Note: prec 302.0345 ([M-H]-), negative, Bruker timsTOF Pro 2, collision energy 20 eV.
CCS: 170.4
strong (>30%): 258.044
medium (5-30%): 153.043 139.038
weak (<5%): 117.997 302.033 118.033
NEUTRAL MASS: 303.0413
FORMULA: C11H13NO7S
FRAGMENTS: 258.044 C10H12NO5S-; 139.038 C7H7O3-; 117.997 C3H4NO2S-
NAME: 1-{[4-(methoxycarbonyl)-5-methylfuran-2-yl]sulfonyl}azetidine-3-carboxylic acid
SMILES: COC(=O)c1cc(S(=O)(=O)N2CC(C(=O)O)C2)oc1C
